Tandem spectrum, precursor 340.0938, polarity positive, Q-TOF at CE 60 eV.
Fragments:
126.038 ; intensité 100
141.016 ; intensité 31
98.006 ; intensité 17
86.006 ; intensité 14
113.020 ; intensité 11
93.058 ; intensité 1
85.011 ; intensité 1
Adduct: [M+H]+
Neutral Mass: 339.0853
Precursor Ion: C15H16F2N3O2S+
Fragments: 126.038 C6H8NS+; 113.020 C6H3F2+; 86.006 C3H4NS+
Formula: C15H15F2N3O2S
Rdbe: 9
Smiles: CC(C)(NC(=O)CNC(=O)c1ccc(F)c(F)c1)c1nccs1
